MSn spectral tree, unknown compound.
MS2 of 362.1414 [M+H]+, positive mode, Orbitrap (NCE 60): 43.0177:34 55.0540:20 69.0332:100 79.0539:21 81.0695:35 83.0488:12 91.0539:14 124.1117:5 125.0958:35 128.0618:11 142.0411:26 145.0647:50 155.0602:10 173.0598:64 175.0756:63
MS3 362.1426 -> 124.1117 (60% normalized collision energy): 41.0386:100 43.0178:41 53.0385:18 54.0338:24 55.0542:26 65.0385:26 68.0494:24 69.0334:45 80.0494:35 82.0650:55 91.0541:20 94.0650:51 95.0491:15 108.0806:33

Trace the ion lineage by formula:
C19H24NO4S+ -(C11H10O4S)-> C8H14N+
Formula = C19H23NO4S
Smiles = COc1ccc(S(=O)(=O)NC2(C)CCOC2C2CC2)c2ccccc12
